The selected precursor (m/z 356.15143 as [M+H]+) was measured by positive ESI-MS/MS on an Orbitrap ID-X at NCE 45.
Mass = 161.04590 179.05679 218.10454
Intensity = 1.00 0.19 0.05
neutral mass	355.1445
formula	C18H18FN5O2
class	Macrolactams
smiles	CC1CNC(=O)c2cnn3ccc(nc23)NC(C)c2cc(F)ccc2O1
name	Repotrectinib
